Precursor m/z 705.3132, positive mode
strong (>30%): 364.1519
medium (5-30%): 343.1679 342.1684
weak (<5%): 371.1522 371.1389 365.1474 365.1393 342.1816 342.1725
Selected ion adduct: [2M+Na]+. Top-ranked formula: C20H23NO4. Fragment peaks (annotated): 364.1519 C20H23NNaO4+. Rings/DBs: 10. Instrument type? Bruker timsTOF Pro 2. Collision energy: 20 eV. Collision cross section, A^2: 252.1.
